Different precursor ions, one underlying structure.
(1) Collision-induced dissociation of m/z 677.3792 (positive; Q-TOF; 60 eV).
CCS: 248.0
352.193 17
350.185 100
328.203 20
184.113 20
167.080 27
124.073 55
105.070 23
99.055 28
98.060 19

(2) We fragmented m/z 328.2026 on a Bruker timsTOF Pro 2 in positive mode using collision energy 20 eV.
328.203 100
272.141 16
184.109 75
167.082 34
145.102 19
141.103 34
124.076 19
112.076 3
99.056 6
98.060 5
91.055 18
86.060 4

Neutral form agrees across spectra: 327.1950 from 677.3792 as [2M+Na]+, 327.1953 from 328.2026 as [M+H]+.
Based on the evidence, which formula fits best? C19H25N3O2. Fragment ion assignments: from the [M+H]+ precursor, 184.109 C8H14N3O2+, 167.082 C8H11N2O2+, 145.102 C11H13+, 141.103 C7H13N2O+, 124.076 C7H10NO+. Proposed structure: N1(C(=O)NC(CC2CC2)c2ccccc2)CC(N2CCCC2=O)C1.
